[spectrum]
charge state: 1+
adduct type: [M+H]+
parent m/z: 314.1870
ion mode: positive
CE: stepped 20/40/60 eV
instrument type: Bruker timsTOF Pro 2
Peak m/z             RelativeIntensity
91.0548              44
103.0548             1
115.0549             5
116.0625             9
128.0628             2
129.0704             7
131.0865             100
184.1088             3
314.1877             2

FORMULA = C18H23N3O2
SMILES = CCc1nnc(C2CN(CC(C)=Cc3ccccc3)CCO2)o1
NAME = 2-(5-ethyl-1,3,4-oxadiazol-2-yl)-4-(2-methyl-3-phenylprop-2-en-1-yl)morpholine
